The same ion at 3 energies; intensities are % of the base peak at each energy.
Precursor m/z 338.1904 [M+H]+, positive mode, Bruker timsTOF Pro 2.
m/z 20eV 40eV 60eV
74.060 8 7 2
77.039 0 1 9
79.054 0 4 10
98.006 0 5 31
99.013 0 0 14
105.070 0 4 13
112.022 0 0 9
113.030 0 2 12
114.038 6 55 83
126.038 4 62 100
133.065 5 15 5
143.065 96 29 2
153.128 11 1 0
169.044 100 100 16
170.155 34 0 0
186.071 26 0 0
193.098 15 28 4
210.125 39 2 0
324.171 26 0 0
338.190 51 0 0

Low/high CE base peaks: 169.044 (C7H9N2OS+) / 126.038 (C6H8NS+).
fragments	186.071 C7H12N3OS+, 170.155 C10H20NO+, 169.044 C7H9N2OS+, 153.128 C10H17O+, 143.065 C6H11N2S+, 133.065 C9H9O+, 126.038 C6H8NS+, 114.038 C5H8NS+
formula	C17H27N3O2S
smiles	CC(CNC(=O)NC1CCOC2(CCCCC2)C1)c1nccs1
name	1-{1-oxaspiro[5.5]undecan-4-yl}-3-[2-(1,3-thiazol-2-yl)propyl]urea
